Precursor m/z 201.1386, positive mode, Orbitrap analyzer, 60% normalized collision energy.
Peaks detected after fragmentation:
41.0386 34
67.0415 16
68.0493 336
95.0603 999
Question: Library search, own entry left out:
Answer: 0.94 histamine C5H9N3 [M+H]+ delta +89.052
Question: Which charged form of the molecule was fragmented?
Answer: [M+H]+
Question: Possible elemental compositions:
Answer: C13H16N2 (-0.1 ppm)
Question: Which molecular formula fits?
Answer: C13H16N2
Question: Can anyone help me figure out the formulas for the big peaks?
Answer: 95.0603 C5H7N2+
Question: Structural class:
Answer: Xylenes
Question: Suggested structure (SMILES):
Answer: Cc1cccc(C(C)c2cnc[nH]2)c1C
